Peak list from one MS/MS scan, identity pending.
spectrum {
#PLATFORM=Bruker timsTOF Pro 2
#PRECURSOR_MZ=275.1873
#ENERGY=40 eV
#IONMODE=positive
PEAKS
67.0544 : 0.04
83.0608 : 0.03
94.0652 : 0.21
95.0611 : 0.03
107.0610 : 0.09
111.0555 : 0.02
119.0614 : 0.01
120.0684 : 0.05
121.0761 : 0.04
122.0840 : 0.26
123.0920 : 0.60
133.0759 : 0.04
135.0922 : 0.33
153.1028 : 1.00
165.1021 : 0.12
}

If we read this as [M+H]+, the neutral should be 275.1873 - 1.0073 = 274.1800 Da.
Exam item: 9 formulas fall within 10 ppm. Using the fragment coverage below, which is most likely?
C12H23FN4O2 -1.8 ppm, 77%
C15H22N4O +2.4 ppm, 100%
C13H27N2O2P -3.6 ppm, 76%
C15H22N4O is favoured by the fragmentation data (+2.4 ppm; RDBE 7).
Reading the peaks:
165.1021 C9H13N2O+, loss of C6H10N2
153.1028 C8H13N2O+, loss of C7H10N2
135.0922 C8H11N2+, loss of C7H12N2O
123.0920 C7H11N2+, loss of C8H12N2O
122.0840 C7H10N2+, loss of C8H13N2O
121.0761 C7H9N2+, loss of C8H14N2O
120.0684 C7H8N2+, loss of C8H15N2O
107.0610 C6H7N2+, loss of C9H16N2O
94.0652 C6H8N+, loss of C9H15N3O
Assigned: 1-[({[(2R,3S)-2-(1-methyl-1H-imidazol-2-yl)oxolan-3-yl]methyl}amino)methyl]cyclobutane-1-carbonitrile / C15H22N4O / Cn1ccnc1C1OCCC1CNCC1(C#N)CCC1
